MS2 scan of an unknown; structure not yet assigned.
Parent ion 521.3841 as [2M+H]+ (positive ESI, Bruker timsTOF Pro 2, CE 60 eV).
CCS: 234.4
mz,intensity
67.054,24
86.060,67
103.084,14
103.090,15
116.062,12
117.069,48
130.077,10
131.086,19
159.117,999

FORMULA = C16H24N2O
SMILES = CC(CN)C(=O)NC(C)c1ccc2c(c1)CCCC2
NAME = (2R)-3-amino-2-methyl-N-[(1R)-1-(5,6,7,8-tetrahydronaphthalen-2-yl)ethyl]propanamide
